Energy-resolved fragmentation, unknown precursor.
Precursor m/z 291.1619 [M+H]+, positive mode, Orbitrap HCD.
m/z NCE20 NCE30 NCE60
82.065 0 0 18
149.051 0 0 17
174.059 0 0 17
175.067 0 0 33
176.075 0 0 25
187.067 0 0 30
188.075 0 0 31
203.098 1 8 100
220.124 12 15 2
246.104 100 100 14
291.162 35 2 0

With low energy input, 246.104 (C13H13FN3O+) is the prominent product ion; with high energy input, 203.098 (C12H12FN2+) is.
Question: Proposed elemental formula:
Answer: C15H19FN4O
Question: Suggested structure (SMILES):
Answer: CCNC(=O)N1CCC(c2nc3c(F)cccc3[nH]2)CC1
